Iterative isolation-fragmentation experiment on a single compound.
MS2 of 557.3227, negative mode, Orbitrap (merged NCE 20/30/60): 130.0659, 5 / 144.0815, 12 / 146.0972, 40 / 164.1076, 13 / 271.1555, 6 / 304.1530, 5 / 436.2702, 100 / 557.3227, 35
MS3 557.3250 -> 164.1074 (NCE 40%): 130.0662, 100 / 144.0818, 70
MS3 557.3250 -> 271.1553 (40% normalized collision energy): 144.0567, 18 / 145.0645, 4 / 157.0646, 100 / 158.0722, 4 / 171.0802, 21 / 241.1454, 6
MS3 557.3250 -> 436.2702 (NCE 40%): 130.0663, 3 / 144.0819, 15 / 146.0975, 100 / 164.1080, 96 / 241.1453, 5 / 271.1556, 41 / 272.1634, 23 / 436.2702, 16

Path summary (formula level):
C32H41N6O3- -(C22H27N5O2)-> C10H14NO-
C32H41N6O3- -(C17H22N2O2)-> C15H19N4O-
C32H41N6O3- -(C7H7NO)-> C25H34N5O2-
What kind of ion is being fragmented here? [M-H]-
Proposed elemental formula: C32H42N6O3
Enter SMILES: Cc1ccc(CCCO)c(NCc2ccc3nc(NCCCN4CCOCC4)n(Cc4nc(C)ccc4O)c3c2)c1
